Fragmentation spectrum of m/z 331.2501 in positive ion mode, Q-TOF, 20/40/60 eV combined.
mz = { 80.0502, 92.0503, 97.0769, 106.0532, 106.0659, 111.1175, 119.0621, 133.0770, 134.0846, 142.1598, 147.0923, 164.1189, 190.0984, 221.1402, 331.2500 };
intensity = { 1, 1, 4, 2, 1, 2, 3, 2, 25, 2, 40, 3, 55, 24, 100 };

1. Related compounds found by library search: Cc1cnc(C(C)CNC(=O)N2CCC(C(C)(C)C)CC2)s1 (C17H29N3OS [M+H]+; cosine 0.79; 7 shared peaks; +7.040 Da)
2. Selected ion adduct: [M+H]+
3. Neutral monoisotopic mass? 330.2420
4. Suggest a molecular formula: C19H30N4O
5. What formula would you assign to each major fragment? 221.1402 C11H17N4O+; 190.0984 C10H12N3O+; 147.0923 C9H11N2+; 134.0846 C8H10N2+; 97.0769 C5H9N2+
6. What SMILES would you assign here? CC(C1CCCCC1)N(C)C(=O)NCCc1cnc(C2CC2)nc1
